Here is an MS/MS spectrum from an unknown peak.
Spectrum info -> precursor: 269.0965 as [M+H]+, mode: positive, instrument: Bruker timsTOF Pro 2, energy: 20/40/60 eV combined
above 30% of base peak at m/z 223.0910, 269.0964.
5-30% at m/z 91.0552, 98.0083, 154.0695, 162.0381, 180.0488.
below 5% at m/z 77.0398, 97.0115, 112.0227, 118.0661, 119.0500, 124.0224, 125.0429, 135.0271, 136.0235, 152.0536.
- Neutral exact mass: 268.0882
- Precursor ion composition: C12H17N2O3S+
- Give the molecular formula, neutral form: C12H16N2O3S
- Which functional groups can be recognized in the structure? carboxylic acid, amide, thiazole
- Structure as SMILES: O=C(O)C(C)NC(=O)c1scnc1C1CCCC1
- What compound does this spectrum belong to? (2S)-2-[(4-cyclopentyl-1,3-thiazol-5-yl)formamido]propanoic acid
